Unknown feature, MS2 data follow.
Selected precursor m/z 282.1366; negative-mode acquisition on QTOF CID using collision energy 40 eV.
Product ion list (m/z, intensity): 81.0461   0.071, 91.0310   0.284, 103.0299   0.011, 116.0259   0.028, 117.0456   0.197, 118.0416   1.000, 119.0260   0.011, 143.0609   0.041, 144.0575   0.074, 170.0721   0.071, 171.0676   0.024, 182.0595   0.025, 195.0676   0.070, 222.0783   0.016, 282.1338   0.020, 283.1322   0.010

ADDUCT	[M-H]-
PRECURSOR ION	C15H16N5O-
FORMULA	C15H17N5O
SMILES	Cn1cc(C2OCCCC2Nc2ccc(C#N)cn2)cn1
NAME	6-{[(2R,3S)-2-(1-methyl-1H-pyrazol-4-yl)oxan-3-yl]amino}pyridine-3-carbonitrile
